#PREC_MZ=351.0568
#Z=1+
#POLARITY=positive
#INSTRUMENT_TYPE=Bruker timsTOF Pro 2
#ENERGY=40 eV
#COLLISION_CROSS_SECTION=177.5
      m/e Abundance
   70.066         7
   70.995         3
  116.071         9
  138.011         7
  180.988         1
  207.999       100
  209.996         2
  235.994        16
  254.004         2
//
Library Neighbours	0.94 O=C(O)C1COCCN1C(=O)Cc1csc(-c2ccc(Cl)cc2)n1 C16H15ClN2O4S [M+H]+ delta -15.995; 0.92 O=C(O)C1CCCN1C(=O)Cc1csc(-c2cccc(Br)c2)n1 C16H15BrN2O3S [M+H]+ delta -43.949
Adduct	[M+H]+
Neutral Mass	350.0492
Formula	C16H15ClN2O3S
Precursor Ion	C16H16ClN2O3S+
Fragments	235.994 C11H7ClNOS+, 207.999 C10H7ClNS+, 116.071 C5H10NO2+, 70.066 C4H8N+
Smiles	O=C(O)C1CCCN1C(=O)Cc1csc(-c2ccccc2Cl)n1
Name	(2R)-1-{2-[2-(2-chlorophenyl)-1,3-thiazol-4-yl]acetyl}pyrrolidine-2-carboxylic acid
